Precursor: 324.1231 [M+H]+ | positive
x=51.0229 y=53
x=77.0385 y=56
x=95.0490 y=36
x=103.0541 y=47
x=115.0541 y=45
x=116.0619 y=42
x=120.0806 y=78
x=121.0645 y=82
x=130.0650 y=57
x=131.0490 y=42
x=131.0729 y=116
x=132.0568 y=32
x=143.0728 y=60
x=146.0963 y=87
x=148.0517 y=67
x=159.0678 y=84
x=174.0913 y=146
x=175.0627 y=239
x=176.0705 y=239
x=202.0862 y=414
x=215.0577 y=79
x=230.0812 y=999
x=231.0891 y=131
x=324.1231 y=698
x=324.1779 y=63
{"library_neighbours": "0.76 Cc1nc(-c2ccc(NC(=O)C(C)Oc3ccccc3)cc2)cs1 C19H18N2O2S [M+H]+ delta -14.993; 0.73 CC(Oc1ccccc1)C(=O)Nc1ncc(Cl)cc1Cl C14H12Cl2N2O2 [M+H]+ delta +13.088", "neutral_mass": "323.1158", "formula": "C19H17NO4", "fragments": "230.0812 C13H12NO3+; 202.0862 C12H12NO2+; 176.0705 C10H10NO2+; 175.0627 C10H9NO2+; 174.0913 C11H12NO+", "rdbe": "12", "groups": "amide, benzene ring", "smiles": "Cc1cc(=O)oc2cc(NC(=O)C(C)Oc3ccccc3)ccc12", "instrument": "Orbitrap ID-X, MSn scans merged into one pseudo-MS2", "collision_energy": "merged NCE 20/30/40/45/60"}
